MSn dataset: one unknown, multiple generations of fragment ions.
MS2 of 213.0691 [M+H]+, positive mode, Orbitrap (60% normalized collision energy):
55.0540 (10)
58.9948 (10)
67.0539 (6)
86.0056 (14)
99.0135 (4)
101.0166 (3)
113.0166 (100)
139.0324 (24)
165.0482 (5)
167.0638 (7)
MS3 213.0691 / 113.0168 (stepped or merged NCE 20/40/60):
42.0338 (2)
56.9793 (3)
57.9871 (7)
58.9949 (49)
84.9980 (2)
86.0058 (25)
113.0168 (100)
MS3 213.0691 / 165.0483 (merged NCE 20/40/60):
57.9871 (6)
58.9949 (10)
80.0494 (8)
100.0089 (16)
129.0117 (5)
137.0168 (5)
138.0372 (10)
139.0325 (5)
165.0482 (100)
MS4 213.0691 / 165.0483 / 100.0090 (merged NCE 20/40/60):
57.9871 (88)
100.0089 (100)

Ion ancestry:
C9H13N2O2S+, minus C5H8O2 gives C4H5N2S+
C9H13N2O2S+, minus CH4O2 gives C8H9N2S+, minus C5H5 gives C3H4N2S+
Which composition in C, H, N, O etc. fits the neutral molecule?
C9H12N2O2S
Inferred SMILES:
O=C(O)C1CCN(c2nccs2)CC1
